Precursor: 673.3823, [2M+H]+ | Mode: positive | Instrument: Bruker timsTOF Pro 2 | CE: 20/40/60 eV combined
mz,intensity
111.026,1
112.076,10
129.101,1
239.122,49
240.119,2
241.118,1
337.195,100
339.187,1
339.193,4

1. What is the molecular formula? C18H28N2O2S
2. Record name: 1-(3,3-dimethylbutanoyl)-N-[2-(thiophen-2-yl)ethyl]piperidine-4-carboxamide
3. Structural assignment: CC(C)(C)CC(=O)N1CCC(C(=O)NCCc2cccs2)CC1
